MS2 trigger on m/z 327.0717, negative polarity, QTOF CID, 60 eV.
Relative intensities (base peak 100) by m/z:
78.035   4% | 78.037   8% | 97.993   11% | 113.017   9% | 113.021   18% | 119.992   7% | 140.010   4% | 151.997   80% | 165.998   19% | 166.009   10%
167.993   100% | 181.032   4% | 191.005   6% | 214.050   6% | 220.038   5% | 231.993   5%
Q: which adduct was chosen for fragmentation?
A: [M-H]-
Q: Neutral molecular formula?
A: C16H13FN4OS
Q: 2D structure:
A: Cn1ccnc1Sc1ccc(F)cc1NC(=O)c1cccnc1
Q: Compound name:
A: N-{5-fluoro-2-[(1-methyl-1H-imidazol-2-yl)sulfanyl]phenyl}pyridine-3-carboxamide
